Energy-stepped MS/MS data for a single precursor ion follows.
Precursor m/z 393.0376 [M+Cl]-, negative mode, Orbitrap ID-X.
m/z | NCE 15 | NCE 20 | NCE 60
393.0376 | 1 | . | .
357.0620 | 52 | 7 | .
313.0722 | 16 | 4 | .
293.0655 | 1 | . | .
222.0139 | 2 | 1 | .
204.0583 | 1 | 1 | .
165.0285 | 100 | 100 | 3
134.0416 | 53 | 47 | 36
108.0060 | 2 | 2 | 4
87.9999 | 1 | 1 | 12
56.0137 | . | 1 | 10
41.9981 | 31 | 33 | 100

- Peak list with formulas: 357.0620 C14H9F4N4O3-, 313.0722 C13H9F4N4O-, 41.9981 CNO-
- Candidate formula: C14H10F4N4O3
- Give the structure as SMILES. O=c1onc(Cc2ccc(F)cc2)n1Cc1nc(CC(F)(F)F)no1
